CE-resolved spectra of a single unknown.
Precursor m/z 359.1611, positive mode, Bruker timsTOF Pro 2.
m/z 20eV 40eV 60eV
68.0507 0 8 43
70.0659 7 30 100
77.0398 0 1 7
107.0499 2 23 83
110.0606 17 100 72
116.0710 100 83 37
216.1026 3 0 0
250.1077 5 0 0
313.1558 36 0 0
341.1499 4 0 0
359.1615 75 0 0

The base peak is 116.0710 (C5H10NO2+) when the collision energy is low and 70.0659 (C4H8N+) when it is high.
{"adduct": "[M+H]+", "fragments": "313.1558 C18H21N2O3+; 116.0710 C5H10NO2+; 110.0606 C6H8NO+; 107.0499 C7H7O+; 70.0659 C4H8N+; 68.0507 C4H6N+", "formula": "C19H22N2O5", "smiles": "Cc1noc(C)c1COc1ccc(CC(=O)N2CCCC2C(=O)O)cc1", "name": "1-(2-{4-[(3,5-dimethyl-1,2-oxazol-4-yl)methoxy]phenyl}acetyl)pyrrolidine-2-carboxylic acid"}
